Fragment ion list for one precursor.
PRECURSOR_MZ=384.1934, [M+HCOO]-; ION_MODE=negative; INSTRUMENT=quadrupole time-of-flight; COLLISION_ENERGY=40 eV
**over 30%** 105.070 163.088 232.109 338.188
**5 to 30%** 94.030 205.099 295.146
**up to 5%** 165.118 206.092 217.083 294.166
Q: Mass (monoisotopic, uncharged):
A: 339.1947
Q: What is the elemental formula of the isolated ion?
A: C21H26N3O4-
Q: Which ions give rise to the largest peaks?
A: 338.188 C20H24N3O2-; 295.146 C18H19N2O2-; 232.109 C12H14N3O2-; 205.099 C11H13N2O2-; 163.088 C9H11N2O-; 105.070 C8H9-
Q: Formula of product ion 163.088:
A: C9H11N2O-
Q: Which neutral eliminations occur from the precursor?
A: CH2O2 (formic acid from the adduct) to 338.188
Q: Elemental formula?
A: C20H25N3O2
Q: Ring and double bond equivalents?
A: 10
Q: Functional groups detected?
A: amide, benzene ring, pyridine, morpholine
Q: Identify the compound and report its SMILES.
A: c1(CC(C)NC(=O)c2cncc(N3CCOCC3)c2)ccccc1C
